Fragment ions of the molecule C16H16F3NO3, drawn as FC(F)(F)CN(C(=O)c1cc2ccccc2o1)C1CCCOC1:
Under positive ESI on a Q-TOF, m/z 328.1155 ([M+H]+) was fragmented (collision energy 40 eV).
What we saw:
>30% | 226.048 [C11H7F3NO+], 145.029
5-30% | 328.116 [C16H17F3NO3+], 244.059 [C11H9F3NO2+], 143.037 [C9H5NO+], 89.040
<5% | 224.053, 119.050, 106.011 [C3H2F2NO+], 91.055
